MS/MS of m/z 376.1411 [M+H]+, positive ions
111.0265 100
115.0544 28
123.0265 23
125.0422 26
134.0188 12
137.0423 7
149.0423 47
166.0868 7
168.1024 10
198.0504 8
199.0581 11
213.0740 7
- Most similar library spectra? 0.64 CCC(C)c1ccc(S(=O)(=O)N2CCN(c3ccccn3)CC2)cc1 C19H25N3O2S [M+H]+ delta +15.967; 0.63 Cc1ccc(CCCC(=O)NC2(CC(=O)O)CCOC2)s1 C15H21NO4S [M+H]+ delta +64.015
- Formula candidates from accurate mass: C17H18FN5O4 (-1.2 ppm), C16H22FNO8 (+2.3 ppm), C20H25NO2S2 (+3.1 ppm), C11H24Cl2FN7O2 (-3.8 ppm); 48 CHNOPSFCl formulas within 5 ppm
- Assigned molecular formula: C20H25NO2S2
- Deduce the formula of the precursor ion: C20H26NO2S2+
- Which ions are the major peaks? 149.0423 C9H9S+; 125.0422 C7H9S+; 123.0265 C7H7S+
- Name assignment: tiagabine
- Report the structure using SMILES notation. Cc1ccsc1C(=CCCN1CCCC(C(=O)O)C1)c1sccc1C
- MS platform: Orbitrap ID-X
- Collision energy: 60% (normalized)
